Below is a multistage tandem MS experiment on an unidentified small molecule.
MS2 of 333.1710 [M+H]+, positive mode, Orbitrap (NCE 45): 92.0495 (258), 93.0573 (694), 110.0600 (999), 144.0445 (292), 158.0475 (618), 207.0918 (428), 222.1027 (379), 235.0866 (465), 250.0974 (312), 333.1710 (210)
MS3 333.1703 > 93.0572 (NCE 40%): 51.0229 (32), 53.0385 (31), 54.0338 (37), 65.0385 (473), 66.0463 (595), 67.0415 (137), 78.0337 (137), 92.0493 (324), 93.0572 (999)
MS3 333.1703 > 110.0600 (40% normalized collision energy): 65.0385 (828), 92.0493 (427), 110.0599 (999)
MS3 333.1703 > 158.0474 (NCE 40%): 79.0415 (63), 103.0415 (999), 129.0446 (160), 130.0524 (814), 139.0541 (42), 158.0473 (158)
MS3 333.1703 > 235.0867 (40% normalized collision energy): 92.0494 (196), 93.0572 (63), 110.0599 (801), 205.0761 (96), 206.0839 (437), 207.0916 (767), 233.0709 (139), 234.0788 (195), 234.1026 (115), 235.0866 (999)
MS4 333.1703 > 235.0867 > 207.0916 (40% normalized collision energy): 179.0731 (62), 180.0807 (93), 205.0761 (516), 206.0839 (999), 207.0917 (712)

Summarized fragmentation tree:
C20H21N4O+ -(C14H14N3O)-> C6H7N+
C20H21N4O+ -(C14H13N3)-> C6H8NO+
C20H21N4O+ -(C5H10N2)-> C15H11N2O+ -(CO)-> C14H11N2+
Candidate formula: C20H20N4O
Identify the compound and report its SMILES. C(C)CCc1nnc(-c2cc3ccccc3n2Cc2ccccn2)o1
